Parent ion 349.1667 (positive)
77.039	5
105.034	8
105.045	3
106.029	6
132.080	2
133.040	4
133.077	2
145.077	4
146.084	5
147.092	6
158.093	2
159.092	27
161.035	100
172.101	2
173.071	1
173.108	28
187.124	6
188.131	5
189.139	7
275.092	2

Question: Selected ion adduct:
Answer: [M+H]+
Question: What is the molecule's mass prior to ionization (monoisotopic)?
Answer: 348.1586
Question: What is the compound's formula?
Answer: C20H20N4O2
Question: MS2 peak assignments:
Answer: 189.139 C12H17N2+, 187.124 C12H15N2+, 173.108 C11H13N2+, 161.035 C8H5N2O2+, 159.092 C10H11N2+
Question: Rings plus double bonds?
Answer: 13
Question: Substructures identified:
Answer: amide; aniline nitrogen; benzene ring; furan; pyrazole
Question: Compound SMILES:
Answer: Cc1cccc2c1N(C1CC1)CCN2C(=O)c1cc(-c2ccco2)[nH]n1
Question: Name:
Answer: 4-cyclopropyl-1-[5-(furan-2-yl)-1H-pyrazole-3-carbonyl]-5-methyl-1,2,3,4-tetrahydroquinoxaline
Question: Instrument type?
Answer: Bruker timsTOF Pro 2
Question: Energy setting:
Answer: 40 eV
Question: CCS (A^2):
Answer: 181.4
